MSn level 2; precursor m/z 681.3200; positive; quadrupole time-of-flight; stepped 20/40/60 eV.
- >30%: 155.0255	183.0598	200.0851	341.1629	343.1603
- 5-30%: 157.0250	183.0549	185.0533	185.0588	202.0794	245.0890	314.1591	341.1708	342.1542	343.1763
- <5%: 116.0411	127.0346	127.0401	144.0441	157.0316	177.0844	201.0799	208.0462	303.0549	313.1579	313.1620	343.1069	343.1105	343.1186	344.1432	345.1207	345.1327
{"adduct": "[2M+H]+", "formula": "C17H25ClN2O3", "fragments": "341.1629 C17H26ClN2O3+; 201.0799 C9H14ClN2O+; 200.0851 C10H15ClNO+; 155.0255 C8H8ClO+; 144.0441 C9H6NO+", "name": "3-[2-(5-chloro-2-ethoxyphenyl)ethyl]-1-(4-hydroxycyclohexyl)urea", "smiles": "CCOc1ccc(Cl)cc1CCNC(=O)NC1CCC(O)CC1"}
